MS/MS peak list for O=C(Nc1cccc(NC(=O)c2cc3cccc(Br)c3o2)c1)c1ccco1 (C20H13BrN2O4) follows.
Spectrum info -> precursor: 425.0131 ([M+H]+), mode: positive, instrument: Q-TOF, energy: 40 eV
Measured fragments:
large, above 30% of base peak | 407.0039,222.9394,161.0357,145.0294,95.0135
medium, 5-30% | 278.0681,236.0705,235.0628,186.0556,133.0405
CCS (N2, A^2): 194.8
